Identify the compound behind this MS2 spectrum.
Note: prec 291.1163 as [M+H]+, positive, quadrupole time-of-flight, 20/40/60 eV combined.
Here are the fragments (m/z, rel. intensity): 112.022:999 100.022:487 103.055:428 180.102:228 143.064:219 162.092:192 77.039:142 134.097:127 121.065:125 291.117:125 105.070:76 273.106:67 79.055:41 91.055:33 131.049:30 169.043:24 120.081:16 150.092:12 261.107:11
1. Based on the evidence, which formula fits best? C15H18N2O2S
2. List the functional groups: amide; alcohol; benzene ring; thiazole
3. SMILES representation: CN(CCc1nccs1)C(=O)C(CO)c1ccccc1
